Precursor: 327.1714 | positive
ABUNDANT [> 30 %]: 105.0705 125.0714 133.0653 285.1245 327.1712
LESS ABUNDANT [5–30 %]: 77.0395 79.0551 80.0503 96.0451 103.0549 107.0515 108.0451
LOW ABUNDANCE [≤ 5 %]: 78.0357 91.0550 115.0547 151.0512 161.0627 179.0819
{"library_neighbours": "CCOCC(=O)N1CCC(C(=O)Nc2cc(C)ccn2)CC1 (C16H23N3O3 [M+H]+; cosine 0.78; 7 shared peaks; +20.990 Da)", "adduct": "[M+H]+", "formula": "C19H22N2O3", "fragments": "285.1245 C16H17N2O3+, 133.0653 C9H9O+, 125.0714 C6H9N2O+, 105.0705 C8H9+, 80.0503 C5H6N+", "neutral_losses": "C3H6 (propene) to 285.1245", "smiles": "CCCOc1cc(CNC(=O)C2COc3ccccc3C2)ccn1", "instrument": "Bruker timsTOF Pro 2", "collision_energy": "20/40/60 eV combined", "ccs": "176.7"}
